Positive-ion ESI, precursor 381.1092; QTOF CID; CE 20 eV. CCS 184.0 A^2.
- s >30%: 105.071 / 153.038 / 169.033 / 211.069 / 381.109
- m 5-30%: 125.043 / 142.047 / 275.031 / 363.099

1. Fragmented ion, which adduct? [M+H]+
2. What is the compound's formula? C18H18F2N2O3S
3. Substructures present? lactam; sulfonamide; benzene ring; aryl fluoride
4. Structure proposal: Cc1ccc(S(=O)(=O)NC2CCN(c3c(F)cccc3F)C2=O)c(C)c1
